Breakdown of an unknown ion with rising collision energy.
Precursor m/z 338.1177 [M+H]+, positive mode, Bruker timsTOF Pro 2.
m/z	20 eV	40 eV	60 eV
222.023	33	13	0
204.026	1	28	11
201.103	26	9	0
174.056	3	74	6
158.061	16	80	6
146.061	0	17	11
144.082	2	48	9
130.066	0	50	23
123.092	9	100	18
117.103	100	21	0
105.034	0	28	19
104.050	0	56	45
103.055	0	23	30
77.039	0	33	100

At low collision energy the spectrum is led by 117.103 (C5H13N2O+); at high energy, 77.039 (C6H5+) takes over.
1. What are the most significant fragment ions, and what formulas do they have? 222.023 C10H8NO3S+, 158.061 C10H8NO+, 146.061 C9H8NO+, 130.066 C9H8N+, 117.103 C5H13N2O+, 77.039 C6H5+
2. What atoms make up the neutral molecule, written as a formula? C15H19N3O4S
3. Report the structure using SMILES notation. CC(NS(=O)(=O)Cc1cc(-c2ccccc2)no1)C(=O)N(C)C
